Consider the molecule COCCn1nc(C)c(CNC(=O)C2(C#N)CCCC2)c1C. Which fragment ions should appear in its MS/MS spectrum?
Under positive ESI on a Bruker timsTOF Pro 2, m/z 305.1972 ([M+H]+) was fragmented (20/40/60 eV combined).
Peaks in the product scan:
major: [167.119 [C9H15N2O+] 305.198 [C16H25N4O2+]]
moderate: [109.076 [C6H9N2+] 123.092 [C7H11N2+] 135.092 [C8H11N2+] 155.118 [C8H15N2O+]]
minor: [94.065 [C6H8N+]]
Collision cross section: 176.2
